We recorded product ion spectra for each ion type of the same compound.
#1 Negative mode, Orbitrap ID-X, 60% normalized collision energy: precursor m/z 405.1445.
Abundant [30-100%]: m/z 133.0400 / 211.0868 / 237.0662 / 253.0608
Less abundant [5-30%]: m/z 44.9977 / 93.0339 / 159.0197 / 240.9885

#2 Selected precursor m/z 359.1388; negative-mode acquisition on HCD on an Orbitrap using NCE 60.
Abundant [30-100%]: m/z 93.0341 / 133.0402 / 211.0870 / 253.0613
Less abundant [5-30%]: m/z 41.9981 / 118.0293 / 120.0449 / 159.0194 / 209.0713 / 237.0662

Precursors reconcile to 360.1463 from 405.1445 as [M+HCOO]-; 360.1461 from 359.1388 as [M-H]-.
Q: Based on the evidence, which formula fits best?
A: C22H20N2O3
Q: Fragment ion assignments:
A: from the [M+HCOO]- precursor, 253.0608 C14H9N2O3-, 237.0662 C14H9N2O2-, 211.0868 C13H11N2O-, 133.0400 C7H5N2O-, 93.0339 C6H5O-
Q: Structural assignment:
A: CCOc1ccccc1C(=O)Nc1cccc(NC(=O)c2ccccc2)c1
